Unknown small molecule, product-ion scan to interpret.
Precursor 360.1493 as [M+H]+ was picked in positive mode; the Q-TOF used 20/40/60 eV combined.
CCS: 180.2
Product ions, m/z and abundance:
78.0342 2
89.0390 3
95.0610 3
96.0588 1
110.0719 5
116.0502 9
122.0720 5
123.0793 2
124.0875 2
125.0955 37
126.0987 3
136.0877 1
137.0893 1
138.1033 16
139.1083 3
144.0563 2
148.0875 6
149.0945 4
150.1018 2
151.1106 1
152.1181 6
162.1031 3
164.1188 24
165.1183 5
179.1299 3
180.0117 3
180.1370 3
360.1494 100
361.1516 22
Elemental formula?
C17H21N5O2S
Connectivity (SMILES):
Cc1cccc(S(=O)(=O)NC2CCc3nnc(C(C)C)n3C2)c1C#N
